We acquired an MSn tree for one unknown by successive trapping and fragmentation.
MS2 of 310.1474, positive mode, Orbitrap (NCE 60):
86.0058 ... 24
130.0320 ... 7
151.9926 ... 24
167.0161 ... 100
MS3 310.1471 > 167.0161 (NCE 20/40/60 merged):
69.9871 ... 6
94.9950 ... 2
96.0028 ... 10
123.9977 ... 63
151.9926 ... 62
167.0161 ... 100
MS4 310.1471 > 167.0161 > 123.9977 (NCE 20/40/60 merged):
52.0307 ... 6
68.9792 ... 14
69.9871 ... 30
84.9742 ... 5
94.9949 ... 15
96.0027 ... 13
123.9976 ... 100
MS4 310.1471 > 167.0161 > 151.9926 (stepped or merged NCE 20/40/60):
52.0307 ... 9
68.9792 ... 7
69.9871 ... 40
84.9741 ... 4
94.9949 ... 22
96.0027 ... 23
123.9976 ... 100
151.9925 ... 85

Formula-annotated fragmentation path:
C16H24NO3S+ -(C8H17NO)-> C8H7O2S+ -(C2H3O)-> C6H4OS+
C16H24NO3S+ -(C8H17NO)-> C8H7O2S+ -(CH3)-> C7H4O2S+
Which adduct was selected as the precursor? [M+H]+. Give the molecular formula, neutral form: C16H23NO3S. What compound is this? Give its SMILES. CCCCOc1ccc(C(=S)N2CCOCC2)cc1OC.
